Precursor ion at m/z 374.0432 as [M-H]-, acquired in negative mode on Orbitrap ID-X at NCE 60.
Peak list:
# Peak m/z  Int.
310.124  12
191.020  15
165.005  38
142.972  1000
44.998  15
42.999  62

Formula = C19H15ClFNO2S
Smiles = O=C(O)CC1CCn2c1c(Sc1ccc(Cl)cc1)c1ccc(F)cc12
